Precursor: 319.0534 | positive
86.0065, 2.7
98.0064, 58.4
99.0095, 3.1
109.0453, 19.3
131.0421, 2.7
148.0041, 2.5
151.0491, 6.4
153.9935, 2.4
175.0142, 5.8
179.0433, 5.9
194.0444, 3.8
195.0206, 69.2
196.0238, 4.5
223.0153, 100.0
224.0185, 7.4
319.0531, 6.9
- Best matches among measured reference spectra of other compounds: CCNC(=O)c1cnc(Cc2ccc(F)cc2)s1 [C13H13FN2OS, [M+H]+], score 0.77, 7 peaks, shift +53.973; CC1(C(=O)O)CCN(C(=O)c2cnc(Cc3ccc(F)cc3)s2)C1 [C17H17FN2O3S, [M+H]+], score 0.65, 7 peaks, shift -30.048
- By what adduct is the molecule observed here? [M+H]+
- Exact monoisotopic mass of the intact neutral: 318.0450
- What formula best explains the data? C13H10F4N2OS
- Are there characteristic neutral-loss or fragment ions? 109.0453 = fluorobenzyl
- Structure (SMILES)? O=C(NCC(F)(F)F)c1cnc(Cc2ccc(F)cc2)s1
- Instrument: Bruker timsTOF Pro 2
- Which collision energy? 40 eV
- CCS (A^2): 171.8
